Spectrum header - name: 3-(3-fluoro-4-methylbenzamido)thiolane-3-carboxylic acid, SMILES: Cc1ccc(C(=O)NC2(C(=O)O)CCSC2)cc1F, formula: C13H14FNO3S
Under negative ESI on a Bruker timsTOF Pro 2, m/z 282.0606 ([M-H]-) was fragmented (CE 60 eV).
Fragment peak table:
- 89.039 / 100
- 109.046 / 84
- 151.056 / 8
